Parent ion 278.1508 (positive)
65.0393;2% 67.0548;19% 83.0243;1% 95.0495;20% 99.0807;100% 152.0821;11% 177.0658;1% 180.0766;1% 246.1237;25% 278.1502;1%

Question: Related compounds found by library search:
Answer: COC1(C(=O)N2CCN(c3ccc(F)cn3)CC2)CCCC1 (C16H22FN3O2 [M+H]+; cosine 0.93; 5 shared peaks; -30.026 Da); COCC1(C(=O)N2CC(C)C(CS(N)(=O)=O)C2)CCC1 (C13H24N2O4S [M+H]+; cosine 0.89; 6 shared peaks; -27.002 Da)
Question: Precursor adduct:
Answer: [M+H]+
Question: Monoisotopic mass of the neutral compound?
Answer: 277.1426
Question: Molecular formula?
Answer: C14H19N3O3
Question: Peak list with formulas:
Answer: 246.1237 C13H16N3O2+; 99.0807 C6H11O+; 95.0495 C6H7O+
Question: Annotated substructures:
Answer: methoxy
Question: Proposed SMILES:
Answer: CCCc1nc(-c2noc(C3(OC)CCCC3)n2)co1
Question: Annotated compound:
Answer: 5-(1-methoxycyclopentyl)-3-(2-propyl-1,3-oxazol-4-yl)-1,2,4-oxadiazole
Question: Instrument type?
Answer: Bruker timsTOF Pro 2
Question: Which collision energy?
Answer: 20/40/60 eV combined
